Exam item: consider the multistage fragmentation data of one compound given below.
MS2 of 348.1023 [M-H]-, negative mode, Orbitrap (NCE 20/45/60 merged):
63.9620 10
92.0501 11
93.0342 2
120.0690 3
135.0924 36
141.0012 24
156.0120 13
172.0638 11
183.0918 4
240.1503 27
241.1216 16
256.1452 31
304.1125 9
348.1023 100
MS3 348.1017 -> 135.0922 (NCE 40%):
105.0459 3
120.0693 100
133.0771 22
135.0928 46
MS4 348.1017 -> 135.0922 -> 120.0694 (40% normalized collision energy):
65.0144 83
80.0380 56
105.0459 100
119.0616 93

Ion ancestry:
C16H18N3O4S- -(C8H7NO4S)-> C8H11N2- -(CH3)-> C7H8N2-
Q: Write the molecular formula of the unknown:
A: C16H19N3O4S
Q: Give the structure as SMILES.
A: Cc1[nH]c(C2CCN(S(=O)(=O)c3ccccc3)CC2)nc1C(=O)O
